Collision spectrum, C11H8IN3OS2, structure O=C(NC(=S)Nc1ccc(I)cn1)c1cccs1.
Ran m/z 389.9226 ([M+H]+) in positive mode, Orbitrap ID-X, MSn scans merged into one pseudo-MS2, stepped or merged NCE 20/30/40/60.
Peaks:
strong, >30%: m/z 136.0089 [C6H4N2S+] / 262.9131 [C6H4IN2S+]
medium, 5-30%: m/z 51.0229 / 77.0259 [C5H3N+] / 78.0337 [C5H4N+] / 92.0368 [C5H4N2+] / 110.9897 [C5H3OS+] / 128.0162 [C5H6NOS+] / 203.9304 [C5H3IN+] / 221.9410
weak, <5%: m/z 95.0365
